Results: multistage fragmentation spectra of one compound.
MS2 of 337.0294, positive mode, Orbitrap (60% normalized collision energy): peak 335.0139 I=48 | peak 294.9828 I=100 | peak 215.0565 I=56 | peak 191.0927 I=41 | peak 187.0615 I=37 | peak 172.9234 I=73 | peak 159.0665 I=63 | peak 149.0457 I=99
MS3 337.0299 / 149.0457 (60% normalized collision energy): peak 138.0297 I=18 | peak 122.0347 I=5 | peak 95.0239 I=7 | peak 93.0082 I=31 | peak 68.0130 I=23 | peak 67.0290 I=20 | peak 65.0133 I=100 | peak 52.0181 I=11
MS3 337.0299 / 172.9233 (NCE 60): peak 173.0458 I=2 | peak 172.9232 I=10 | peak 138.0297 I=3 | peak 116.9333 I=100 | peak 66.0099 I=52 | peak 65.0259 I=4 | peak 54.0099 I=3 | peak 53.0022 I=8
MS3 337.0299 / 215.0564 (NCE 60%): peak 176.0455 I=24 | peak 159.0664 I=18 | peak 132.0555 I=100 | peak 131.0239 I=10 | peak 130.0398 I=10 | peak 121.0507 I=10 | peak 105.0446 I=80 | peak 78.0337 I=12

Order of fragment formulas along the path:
C13H14BrN4O2+, minus C7H9BrO gives C6H5N4O+
C13H14BrN4O2+, minus C8H12N4 gives C5H2BrO2+
C13H14BrN4O2+, minus C3H7Br gives C10H7N4O2+
Q: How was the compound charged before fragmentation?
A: [M+H]+
Q: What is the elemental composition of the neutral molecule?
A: C13H13BrN4O2
Q: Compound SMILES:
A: O=C(Nc1cnc(N2CCCC2)nc1)c1ccc(Br)o1
